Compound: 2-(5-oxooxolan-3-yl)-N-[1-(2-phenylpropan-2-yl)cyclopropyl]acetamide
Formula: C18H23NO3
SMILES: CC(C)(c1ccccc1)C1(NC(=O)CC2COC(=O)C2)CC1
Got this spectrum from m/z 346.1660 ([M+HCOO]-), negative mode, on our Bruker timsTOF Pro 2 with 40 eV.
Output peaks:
[(304.1278, 38) / (300.1603, 999) / (238.1600, 244) / (212.1459, 50) / (174.0925, 137) / (144.0827, 52) / (136.0745, 27) / (98.0606, 469)]
CCS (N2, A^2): 182.3
